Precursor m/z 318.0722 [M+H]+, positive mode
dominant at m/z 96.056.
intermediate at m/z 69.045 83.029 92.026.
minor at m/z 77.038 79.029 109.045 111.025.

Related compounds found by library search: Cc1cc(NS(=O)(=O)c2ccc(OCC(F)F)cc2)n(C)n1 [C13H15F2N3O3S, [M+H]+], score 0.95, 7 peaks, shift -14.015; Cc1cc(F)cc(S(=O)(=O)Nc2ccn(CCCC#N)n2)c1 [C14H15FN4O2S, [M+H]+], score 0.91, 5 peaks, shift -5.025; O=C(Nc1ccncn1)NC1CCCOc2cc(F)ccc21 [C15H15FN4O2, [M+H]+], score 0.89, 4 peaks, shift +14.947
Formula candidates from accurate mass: C12H13F2N3O3S (+1.1 ppm), C10H15F4N3S2 (+1.8 ppm), C12H13F6NS (-7.5 ppm); 67 CHNOPSFCl formulas within 10 ppm
Molecular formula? C12H13F2N3O3S
What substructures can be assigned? sulfonamide; benzene ring; pyrazole
Proposed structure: Cn1nccc1NS(=O)(=O)c1ccc(OCC(F)F)cc1
Q: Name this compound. 4-(2,2-difluoroethoxy)-N-(1-methyl-1H-pyrazol-5-yl)benzene-1-sulfonamide
MS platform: Bruker timsTOF Pro 2
Collision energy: 60 eV
CCS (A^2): 172.3
